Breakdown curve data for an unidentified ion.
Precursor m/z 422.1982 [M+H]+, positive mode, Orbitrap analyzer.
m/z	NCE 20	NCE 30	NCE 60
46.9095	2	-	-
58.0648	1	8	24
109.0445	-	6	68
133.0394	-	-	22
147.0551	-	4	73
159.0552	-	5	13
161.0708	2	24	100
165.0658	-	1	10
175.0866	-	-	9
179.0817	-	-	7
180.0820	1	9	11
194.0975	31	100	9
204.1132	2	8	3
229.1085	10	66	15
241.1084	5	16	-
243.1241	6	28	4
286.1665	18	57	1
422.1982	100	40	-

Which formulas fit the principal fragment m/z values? 286.1665 C15H20N5O+, 243.1241 C13H15N4O+, 241.1084 C13H13N4O+, 229.1085 C12H13N4O+, 194.0975 C11H13FNO+, 180.0820 C10H11FNO+, 109.0445 C7H6F+, 58.0648 C3H8N+. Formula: C23H24FN5O2. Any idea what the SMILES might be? O=C(Cc1ccc(F)cc1)N1CCCN(c2ncccc2-c2nc(C3CC3)no2)CC1. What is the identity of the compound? 1-{4-[3-(3-CYCLOPROPYL-1,2,4-OXADIAZOL-5-YL)PYRIDIN-2-YL]-1,4-DIAZEPAN-1-YL}-2-(4-FLUOROPHENYL)ETHAN-1-ONE.
